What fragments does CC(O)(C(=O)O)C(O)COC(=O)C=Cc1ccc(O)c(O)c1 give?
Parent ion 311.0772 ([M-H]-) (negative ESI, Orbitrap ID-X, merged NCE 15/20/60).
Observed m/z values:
Dominant (over 30%): 89.024 [C3H5O3-]; 149.045 [C5H9O5-]. Intermediate (5 to 30%): 71.014 [C3H3O2-]; 73.029 [C3H5O2-]; 134.037 [C8H6O2-]; 135.045 [C8H7O2-]; 179.035 [C9H7O4-]; 311.076 [C14H15O8-]. Minor (up to 5%): 131.035 [C5H7O4-]; 133.029 [C8H5O2-].
